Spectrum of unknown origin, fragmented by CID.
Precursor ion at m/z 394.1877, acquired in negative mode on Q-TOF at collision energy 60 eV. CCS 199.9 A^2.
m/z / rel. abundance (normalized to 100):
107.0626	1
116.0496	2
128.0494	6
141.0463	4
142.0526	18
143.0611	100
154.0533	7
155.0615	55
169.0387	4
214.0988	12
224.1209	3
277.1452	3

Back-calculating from [M+HCOO]-, 394.1877 - 44.9982 yields a neutral mass of 349.1895 Da.
formula_candidates=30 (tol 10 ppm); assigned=C20H23N5O; error=-2.2 ppm; rdbe=12
Sub-formulas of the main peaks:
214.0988 C12H12N3O-, loss of C9H12N2O2
155.0615 C10H7N2-, loss of C11H17N3O3
154.0533 C10H6N2-, loss of C11H18N3O3
143.0611 C9H7N2-, loss of C12H17N3O3
128.0494 C9H6N-, loss of C12H18N4O3
Thus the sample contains N-ethyl-2-[({2-methyl-2H,4H,5H,6H-cyclopenta[c]pyrazol-3-yl}methyl)amino]quinoline-4-carboxamide (C20H23N5O), drawn as CCNC(=O)c1cc(NCc2c3c(nn2C)CCC3)nc2ccccc12.
Isomeric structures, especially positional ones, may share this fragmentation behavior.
